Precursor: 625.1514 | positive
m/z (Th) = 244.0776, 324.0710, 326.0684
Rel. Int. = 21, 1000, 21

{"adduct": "[2M+Na]+", "formula": "C13H19NO3S2", "fragments": "324.0710 C13H19NNaO3S2+", "smiles": "Cc1ccsc1C(=O)NC1CCCC(S(C)(=O)=O)C1", "instrument": "Bruker timsTOF Pro 2", "collision_energy": "20/40/60 eV combined", "ccs": "236.0"}
